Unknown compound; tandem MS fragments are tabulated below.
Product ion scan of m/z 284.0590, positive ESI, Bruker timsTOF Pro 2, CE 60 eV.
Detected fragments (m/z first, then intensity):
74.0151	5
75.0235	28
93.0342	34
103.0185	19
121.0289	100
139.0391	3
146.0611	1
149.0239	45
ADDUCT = [M+H]+
FORMULA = C12H13NO5S
GROUPS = carboxylic acid, amide, benzene ring
NAME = 4-[(1,1-dioxo-1lambda6-thiolan-3-yl)carbamoyl]benzoic acid
SMILES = O=C(O)c1ccc(C(=O)NC2CCS(=O)(=O)C2)cc1
